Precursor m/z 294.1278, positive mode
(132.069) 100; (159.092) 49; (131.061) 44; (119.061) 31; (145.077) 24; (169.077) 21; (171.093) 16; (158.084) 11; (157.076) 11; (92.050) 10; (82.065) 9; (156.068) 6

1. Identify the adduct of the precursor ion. [M+H]+
2. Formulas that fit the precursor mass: C11H20FN3O3S (-1.4 ppm), C14H19N3O2S (+2.5 ppm), C13H21ClFNO3 (+3.8 ppm), C8H19ClF3N5O (-8.5 ppm), C9H17F2N7S (-9.9 ppm); 27 CHNOPSFCl formulas within 10 ppm
3. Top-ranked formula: C14H19N3O2S
4. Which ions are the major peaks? 159.092 C10H11N2+, 145.077 C9H9N2+, 132.069 C8H8N2+, 131.061 C8H7N2+, 119.061 C7H7N2+
5. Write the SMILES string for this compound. CS(=O)(=O)N1CCC(Cc2nc3ccccc3[nH]2)CC1
6. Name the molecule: 2-[(1-methanesulfonylpiperidin-4-yl)methyl]-1H-1,3-benzodiazole
7. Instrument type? Bruker timsTOF Pro 2
8. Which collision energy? 60 eV
9. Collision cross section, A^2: 162.9
